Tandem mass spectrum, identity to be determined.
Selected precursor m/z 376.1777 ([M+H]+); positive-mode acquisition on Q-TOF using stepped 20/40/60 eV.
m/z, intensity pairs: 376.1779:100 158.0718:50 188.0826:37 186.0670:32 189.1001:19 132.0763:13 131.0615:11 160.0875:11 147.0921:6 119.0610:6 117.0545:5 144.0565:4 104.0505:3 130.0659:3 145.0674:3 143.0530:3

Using [M+H]+, the arithmetic 376.1777 - 1.0073 gives 375.1704 Da for M.
Of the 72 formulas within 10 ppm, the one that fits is C21H21N5O2 (+2.4 ppm, RDBE 14).
Top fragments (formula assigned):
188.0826 C10H10N3O+, loss of C11H12N2O
186.0670 C10H8N3O+, loss of C11H14N2O
160.0875 C9H10N3+, loss of C12H12N2O2
158.0718 C9H8N3+, loss of C12H14N2O2
131.0615 C8H7N2+, loss of C13H15N3O2
Putative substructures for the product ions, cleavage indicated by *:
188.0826 *C(=O)c1cncc(-c2cnn(C)c2)c1
186.0670 *C(=O)c1cncc(-c2cnn(C)c2)c1
160.0875 *c1cncc(-c2cnn(C)c2)c1
158.0718 *c1cncc(-c2cnn(C)c2)c1
Identification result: N-{2-[5-(1-methyl-1H-pyrazol-4-yl)pyridine-3-carbonyl]-1,2,3,4-tetrahydroisoquinolin-5-yl}acetamide (C21H21N5O2) with SMILES CC(=O)Nc1cccc2c1CCN(C(=O)c1cncc(-c3cnn(C)c3)c1)C2.
